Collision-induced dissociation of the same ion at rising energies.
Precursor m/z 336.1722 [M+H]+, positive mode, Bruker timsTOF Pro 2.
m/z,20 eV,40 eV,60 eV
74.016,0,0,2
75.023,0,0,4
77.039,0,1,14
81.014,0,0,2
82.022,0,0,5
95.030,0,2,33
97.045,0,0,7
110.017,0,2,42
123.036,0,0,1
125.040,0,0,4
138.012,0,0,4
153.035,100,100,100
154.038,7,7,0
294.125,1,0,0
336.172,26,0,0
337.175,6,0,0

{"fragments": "153.035 C8H6FO2+; 95.030 C6H4F+; 77.039 C6H5+", "formula": "C17H22FN3O3", "smiles": "COc1ccc(C(=O)N2CCC3C(C2)NC(=O)N3C(C)C)c(F)c1"}
